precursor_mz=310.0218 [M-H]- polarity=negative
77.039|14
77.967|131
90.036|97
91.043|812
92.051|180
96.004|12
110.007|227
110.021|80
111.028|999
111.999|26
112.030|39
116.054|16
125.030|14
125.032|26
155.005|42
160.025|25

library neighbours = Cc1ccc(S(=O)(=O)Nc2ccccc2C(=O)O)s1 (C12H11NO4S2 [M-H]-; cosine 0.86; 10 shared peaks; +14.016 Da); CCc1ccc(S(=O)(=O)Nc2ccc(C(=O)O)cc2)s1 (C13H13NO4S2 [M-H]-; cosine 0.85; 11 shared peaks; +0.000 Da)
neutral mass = 311.0286
formula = C13H13NO4S2
smiles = OC(=O)c1cccc(NS(=O)(=O)c2ccc(CC)s2)c1
name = 3-(5-ethylthiophene-2-sulfonamido)benzoic acid
instrument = Bruker timsTOF Pro 2
collision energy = 60 eV
ccs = 168.4
